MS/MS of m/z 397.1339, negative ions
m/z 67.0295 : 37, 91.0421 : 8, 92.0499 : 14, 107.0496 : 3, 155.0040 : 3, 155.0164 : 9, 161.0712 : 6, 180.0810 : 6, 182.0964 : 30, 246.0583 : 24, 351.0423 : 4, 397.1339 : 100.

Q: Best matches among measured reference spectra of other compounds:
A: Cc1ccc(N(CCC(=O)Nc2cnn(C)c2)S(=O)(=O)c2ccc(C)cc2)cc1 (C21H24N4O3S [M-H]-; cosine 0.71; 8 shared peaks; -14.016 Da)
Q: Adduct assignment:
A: [M-H]-
Q: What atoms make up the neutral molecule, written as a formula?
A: C20H22N4O3S
Q: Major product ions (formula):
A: 246.0583 C13H12NO2S-; 107.0496 C7H7O-; 92.0499 C6H6N-; 91.0421 C6H5N-; 67.0295 C3H3N2-
Q: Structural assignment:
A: Cc1ccc(S(=O)(=O)Nc2ccccc2C(=O)NCCCn2ccnc2)cc1
Q: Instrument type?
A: Orbitrap ID-X
Q: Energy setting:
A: NCE 20/60 merged
